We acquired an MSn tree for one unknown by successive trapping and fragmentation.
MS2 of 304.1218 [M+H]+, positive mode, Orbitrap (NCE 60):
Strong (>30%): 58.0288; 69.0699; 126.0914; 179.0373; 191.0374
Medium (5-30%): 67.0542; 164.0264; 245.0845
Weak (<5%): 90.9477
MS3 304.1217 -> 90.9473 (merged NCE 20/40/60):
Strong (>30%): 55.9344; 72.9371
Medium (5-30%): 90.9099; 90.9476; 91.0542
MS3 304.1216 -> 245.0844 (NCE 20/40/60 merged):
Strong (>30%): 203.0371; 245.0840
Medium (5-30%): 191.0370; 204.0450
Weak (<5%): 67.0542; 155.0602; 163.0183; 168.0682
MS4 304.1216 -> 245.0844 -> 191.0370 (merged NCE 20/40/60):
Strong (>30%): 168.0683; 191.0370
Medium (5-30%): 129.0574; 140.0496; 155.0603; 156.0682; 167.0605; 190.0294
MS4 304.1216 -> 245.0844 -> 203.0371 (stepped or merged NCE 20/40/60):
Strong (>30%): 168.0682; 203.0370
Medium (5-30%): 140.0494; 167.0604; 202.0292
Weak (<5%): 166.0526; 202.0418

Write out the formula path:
C16H19ClN3O+ -(C2H5NO)-> C14H14ClN2+ -(C4H6)-> C10H8ClN2+
C16H19ClN3O+ -(C2H5NO)-> C14H14ClN2+ -(C3H6)-> C11H8ClN2+
Which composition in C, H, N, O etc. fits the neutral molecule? C16H18ClN3O. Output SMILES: CNC(=O)C1CCN(c2ccnc3c(Cl)cccc23)CC1.
